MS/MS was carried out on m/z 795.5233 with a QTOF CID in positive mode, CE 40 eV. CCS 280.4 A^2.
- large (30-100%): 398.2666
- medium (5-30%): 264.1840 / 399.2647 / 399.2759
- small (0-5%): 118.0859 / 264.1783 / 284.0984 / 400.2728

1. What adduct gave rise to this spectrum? [2M+H]+
2. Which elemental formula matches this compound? C21H31N7O
3. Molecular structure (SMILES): Cc1nc(C(=O)N(C)C)nc(N2CCC(NCc3cc(C4CCC4)[nH]n3)C2)c1C
